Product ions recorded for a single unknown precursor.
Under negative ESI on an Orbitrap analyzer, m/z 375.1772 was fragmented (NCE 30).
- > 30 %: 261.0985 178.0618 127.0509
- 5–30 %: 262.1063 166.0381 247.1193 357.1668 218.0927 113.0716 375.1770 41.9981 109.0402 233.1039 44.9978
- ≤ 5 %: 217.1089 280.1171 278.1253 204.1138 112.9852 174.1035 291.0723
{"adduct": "[M-H]-", "neutral_mass": "376.1859", "precursor_ion": "C17H23N6O4-", "fragments": "357.1668 C17H21N6O3-, 261.0985 C12H13N4O3-, 247.1193 C12H15N4O2-, 218.0927 C11H12N3O2-, 178.0618 C8H8N3O2-, 127.0509 C5H7N2O2-, 113.0716 C5H9N2O-, 41.9981 CNO-", "neutral_losses": "H2O (water) to 357.1668", "diagnostic_ions": "41.9981 = cyanate", "formula": "C17H24N6O4", "rdbe": "9", "groups": "amide; lactam; pyrrolidine; imidazole", "smiles": "Cn1cncc1CC(NC(=O)C1CCC(=O)N1)C(=O)N1CCCC1C(N)=O"}
